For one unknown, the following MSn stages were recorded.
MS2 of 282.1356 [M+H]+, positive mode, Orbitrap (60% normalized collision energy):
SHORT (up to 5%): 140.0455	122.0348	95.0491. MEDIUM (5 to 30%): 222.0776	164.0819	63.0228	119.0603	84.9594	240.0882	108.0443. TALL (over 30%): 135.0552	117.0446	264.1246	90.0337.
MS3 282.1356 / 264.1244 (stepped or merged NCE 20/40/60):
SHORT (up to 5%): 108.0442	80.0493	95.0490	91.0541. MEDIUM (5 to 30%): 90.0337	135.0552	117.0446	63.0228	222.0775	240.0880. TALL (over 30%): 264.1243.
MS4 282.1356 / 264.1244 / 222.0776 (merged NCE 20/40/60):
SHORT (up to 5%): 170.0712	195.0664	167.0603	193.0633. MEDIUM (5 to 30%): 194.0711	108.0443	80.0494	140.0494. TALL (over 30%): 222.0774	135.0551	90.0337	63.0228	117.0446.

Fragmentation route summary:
C15H16N5O+, minus H2O gives C15H14N5+, minus C3H6 gives C12H8N5+
Formula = C15H15N5O
Smiles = n1c(NC(=O)c2ccc(C#N)c(C)n2)cc2n1CCCC2
